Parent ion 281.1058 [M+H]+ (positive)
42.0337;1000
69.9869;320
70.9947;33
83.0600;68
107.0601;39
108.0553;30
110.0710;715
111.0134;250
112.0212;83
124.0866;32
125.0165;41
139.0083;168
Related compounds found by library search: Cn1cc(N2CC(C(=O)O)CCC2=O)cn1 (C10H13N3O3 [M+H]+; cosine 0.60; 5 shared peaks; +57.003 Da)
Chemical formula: C12H16N4O2S
Which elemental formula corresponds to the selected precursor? C12H17N4O2S+
Q: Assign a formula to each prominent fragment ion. 125.0165 C5H5N2S+, 112.0212 C5H6NS+, 111.0134 C5H5NS+, 110.0710 C5H8N3+, 108.0553 C5H6N3+, 83.0600 C4H7N2+, 42.0337 C2H4N+
What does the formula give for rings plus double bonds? 7
What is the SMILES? c1(C)nc(COC)sc1C(=O)N(C)c1cnn(C)c1
Instrument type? Orbitrap ID-X
CE: NCE 60
